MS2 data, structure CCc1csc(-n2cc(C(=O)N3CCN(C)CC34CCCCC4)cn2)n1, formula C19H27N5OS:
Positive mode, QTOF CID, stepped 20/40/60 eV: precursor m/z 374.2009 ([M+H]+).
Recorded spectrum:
above 30% of base peak: 179.028, 249.081 [C11H13N4OS+], 374.201 [C19H28N5OS+]
5-30%: 126.129 [C8H16N+], 206.039 [C9H8N3OS+], 222.070, 263.097 [C12H15N4OS+], 280.123 [C12H18N5OS+]
CCS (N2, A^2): 197.0
